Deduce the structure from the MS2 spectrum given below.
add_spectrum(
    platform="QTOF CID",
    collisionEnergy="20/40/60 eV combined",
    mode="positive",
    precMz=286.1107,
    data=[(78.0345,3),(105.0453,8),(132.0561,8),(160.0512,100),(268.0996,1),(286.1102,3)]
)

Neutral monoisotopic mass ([M+H]+): 286.1107 - 1.0073 = 285.1034 Da
Elemental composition C14H12FN5O (+2.9 ppm, RDBE 11), picked from 29 formulas within 10 ppm.
Identify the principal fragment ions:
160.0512 C8H6N3O+, loss of C6H7FN2
132.0561 C7H6N3+, loss of C7H7FN2O
Final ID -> c1cn2ncc(C(=O)NCc3ccc(F)cn3)c2nc1C | C14H12FN5O
